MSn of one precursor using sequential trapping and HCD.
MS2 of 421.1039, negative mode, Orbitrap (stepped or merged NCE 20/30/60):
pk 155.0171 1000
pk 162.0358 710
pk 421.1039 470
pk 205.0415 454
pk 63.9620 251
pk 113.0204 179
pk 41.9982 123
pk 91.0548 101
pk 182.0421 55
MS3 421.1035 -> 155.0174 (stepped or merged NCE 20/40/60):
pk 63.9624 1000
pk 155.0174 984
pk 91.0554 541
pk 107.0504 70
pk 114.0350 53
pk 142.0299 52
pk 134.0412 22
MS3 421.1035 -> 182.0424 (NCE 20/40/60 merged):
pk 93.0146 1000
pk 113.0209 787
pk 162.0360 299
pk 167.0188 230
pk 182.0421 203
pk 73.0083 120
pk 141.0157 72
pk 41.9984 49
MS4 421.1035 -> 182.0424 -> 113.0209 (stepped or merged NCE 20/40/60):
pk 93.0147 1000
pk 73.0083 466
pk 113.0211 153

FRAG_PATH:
C20H19F2N2O4S- -(C13H12F2N2O2)-> C7H7O2S-
C20H19F2N2O4S- -(C11H13NO3S)-> C9H6F2NO- -(C3H3NO)-> C6H3F2-
{"adduct": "[M-H]-", "formula": "C20H20F2N2O4S", "smiles": "Cc1ccc(S(=O)(=O)CCCN2C(=O)NC(C)(c3ccc(F)cc3F)C2=O)cc1"}
